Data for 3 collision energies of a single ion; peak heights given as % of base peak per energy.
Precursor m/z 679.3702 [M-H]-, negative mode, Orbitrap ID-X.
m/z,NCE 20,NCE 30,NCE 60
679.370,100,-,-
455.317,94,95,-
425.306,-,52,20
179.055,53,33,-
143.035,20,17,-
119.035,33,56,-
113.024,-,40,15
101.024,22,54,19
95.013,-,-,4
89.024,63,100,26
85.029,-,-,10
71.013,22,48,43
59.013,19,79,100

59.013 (C2H3O2-) becomes the base peak at high energy, while 679.370 (C36H55O12-) holds that role at low energy.
- Write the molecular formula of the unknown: C36H56O12
- State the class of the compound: Prenol lipids
- Biosynthetic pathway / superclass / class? Terpenoids / Triterpenoids
- Propose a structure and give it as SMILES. CC1(C)CCC2(C(=O)O)CCC3(CO)C(=CCC4C5(C)CC(O)C(OC6OC(CO)C(O)C(O)C6O)C(C)(C(=O)O)C5CCC43C)C2C1
- Best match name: Tenuifolin
- Isolated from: Polygala tenuifolia, Polygala japonica, Polygala sibirica, among others
